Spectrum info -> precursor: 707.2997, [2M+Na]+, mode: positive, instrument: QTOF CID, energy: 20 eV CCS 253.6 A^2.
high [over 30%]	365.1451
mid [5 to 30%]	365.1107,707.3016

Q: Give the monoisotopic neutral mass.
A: 342.1555
Q: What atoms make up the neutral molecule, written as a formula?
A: C17H21F3N2O2
